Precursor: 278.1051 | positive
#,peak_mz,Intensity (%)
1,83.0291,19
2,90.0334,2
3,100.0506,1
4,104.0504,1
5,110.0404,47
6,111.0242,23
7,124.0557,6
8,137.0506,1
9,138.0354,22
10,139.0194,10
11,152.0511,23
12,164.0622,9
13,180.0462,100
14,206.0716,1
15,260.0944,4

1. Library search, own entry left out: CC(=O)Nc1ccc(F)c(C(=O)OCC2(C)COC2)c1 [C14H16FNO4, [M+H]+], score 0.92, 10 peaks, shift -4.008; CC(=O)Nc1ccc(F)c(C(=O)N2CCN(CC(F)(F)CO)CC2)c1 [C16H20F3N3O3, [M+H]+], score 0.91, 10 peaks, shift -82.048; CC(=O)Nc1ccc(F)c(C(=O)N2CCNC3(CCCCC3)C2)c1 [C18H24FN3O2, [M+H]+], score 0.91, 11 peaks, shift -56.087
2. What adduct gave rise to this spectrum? [M+H]+
3. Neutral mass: 277.0975
4. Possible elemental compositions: C12H12FN5O2 (+1.2 ppm), C12H20FNOS2 (+2.8 ppm), C7H18F2N3O4P (-8.9 ppm); 26 CHNOPSFCl formulas within 10 ppm
5. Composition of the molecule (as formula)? C12H12FN5O2
6. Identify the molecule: 5-acetamido-2-fluoro-N-(1-methyl-1H-1,2,4-triazol-5-yl)benzamide
7. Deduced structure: N(C(C)=O)c1ccc(F)c(C(=O)Nc2ncnn2C)c1
8. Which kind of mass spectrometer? Bruker timsTOF Pro 2
9. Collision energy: 40 eV
10. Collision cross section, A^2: 160.7
